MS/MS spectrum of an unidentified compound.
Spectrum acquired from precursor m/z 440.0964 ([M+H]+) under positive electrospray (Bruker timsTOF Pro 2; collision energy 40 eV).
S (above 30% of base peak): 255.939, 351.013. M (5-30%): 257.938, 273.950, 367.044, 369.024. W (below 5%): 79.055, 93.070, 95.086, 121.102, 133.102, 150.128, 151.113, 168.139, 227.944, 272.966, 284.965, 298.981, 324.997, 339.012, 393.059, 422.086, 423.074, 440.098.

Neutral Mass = 439.0888
Precursor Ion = C20H24Cl2N3O2S+
Fragments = 369.024 C16H15Cl2N2O2S+, 351.013 C16H13Cl2N2OS+, 255.939 C10H4Cl2NOS+
Formula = C20H23Cl2N3O2S
Rdbe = 10
Groups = amide, primary amine, benzene ring, piperidine, thiazole, aryl chloride
Smiles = NC1CCOC(C2CCCN(C(=O)c3csc(-c4ccc(Cl)cc4Cl)n3)C2)C1
